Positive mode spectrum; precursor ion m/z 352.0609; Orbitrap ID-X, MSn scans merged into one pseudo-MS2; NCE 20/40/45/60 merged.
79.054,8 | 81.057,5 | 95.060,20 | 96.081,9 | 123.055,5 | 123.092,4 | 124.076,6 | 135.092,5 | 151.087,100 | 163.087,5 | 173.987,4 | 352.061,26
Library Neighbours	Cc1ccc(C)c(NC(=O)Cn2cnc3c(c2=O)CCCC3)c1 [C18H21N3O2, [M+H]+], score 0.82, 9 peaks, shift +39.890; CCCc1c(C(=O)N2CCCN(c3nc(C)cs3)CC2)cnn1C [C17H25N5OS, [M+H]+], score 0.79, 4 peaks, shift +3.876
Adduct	[M+H]+
Formula	C16H15Cl2N3O2
Precursor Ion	C16H16Cl2N3O2+
Groups	amide; benzene ring; pyrimidine; aryl chloride
Smiles	O=C(Cn1cnc2c(c1=O)CCCC2)Nc1ccc(Cl)c(Cl)c1
